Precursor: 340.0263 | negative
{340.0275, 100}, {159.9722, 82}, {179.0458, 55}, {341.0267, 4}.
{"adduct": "[M-H]-", "formula": "C14H13Cl2N3O3", "precursor_ion": "C14H12Cl2N3O3-", "smiles": "CCc1ocnc1C(=O)NCC(=O)Nc1cc(Cl)ccc1Cl", "instrument": "Bruker timsTOF Pro 2", "collision_energy": "20 eV", "ccs": "179.2"}
